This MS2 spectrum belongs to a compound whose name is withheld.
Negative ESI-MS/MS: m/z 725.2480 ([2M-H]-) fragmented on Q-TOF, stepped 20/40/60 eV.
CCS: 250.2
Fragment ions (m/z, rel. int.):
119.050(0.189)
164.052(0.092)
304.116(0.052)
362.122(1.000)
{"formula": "C19H19F2NO4", "smiles": "CC(NC(=O)C(C)c1c(F)cccc1F)c1ccc(OCC(=O)O)cc1"}
